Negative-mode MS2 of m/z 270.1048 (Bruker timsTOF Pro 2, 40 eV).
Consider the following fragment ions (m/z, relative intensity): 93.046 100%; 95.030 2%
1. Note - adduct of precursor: [M-H]-
2. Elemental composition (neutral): C15H14FN3O
3. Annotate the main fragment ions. 93.046 C5H5N2-
4. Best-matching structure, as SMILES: O=C(Nc1ccncc1)NC1CC1c1ccc(F)cc1
